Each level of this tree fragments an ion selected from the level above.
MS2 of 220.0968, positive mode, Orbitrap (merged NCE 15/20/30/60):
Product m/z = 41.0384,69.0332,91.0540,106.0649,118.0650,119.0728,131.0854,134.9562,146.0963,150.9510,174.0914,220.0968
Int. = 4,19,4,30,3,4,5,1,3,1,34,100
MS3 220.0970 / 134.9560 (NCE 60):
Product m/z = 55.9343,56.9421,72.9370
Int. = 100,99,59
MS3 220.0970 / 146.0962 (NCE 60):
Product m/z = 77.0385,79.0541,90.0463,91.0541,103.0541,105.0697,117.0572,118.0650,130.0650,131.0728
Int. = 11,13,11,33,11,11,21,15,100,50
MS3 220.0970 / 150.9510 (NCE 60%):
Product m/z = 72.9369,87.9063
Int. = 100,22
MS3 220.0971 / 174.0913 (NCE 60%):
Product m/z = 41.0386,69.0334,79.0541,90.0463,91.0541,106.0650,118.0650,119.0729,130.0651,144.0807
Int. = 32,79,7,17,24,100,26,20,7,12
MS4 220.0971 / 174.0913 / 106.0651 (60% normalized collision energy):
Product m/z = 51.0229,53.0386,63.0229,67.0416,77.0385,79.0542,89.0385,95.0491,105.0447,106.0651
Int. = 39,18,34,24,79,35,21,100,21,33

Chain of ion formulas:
C12H14NO3+, minus C2H2O3 gives C10H12N+
C12H14NO3+, minus CH2O2 gives C11H12NO+, minus C4H4O gives C7H8N+
ADDUCT	[M+H]+
FORMULA	C12H13NO3
SMILES	O=C(O)Cc1ccc(N2CCCC2=O)cc1
